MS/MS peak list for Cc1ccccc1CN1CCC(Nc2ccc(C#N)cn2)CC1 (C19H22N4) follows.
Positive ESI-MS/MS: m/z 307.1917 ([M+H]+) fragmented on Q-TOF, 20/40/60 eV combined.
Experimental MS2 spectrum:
strong (>30%): 105.071 [C8H9+]
medium (5-30%): 77.039 [C6H5+] 79.055 [C6H7+] 103.055 [C8H7+] 188.145 [C13H18N+] 307.193 [C19H23N4+]
CCS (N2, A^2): 174.2
